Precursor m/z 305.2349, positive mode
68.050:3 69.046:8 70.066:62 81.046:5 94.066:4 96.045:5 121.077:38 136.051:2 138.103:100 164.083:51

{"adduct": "[M+H]+", "candidate_formulas": "C15H33N2O2P (-1.1 ppm), C17H28N4O (+4.3 ppm), C17H36S2 (+5.9 ppm), C14H32N4OS (-6.8 ppm), C10H25FN10 (+9.4 ppm); 8 CHNOPSFCl formulas within 10 ppm", "formula": "C17H28N4O", "fragments": "164.083 C8H10N3O+; 138.103 C7H12N3+; 121.077 C7H9N2+; 70.066 C4H8N+; 69.046 C3H5N2+", "name": "N-[(1,4-dimethylcyclohexyl)methyl]-3-(1H-pyrazol-1-yl)pyrrolidine-1-carboxamide", "smiles": "CC1CCC(C)(CNC(=O)N2CCC(n3cccn3)C2)CC1", "instrument": "Bruker timsTOF Pro 2", "collision_energy": "40 eV"}
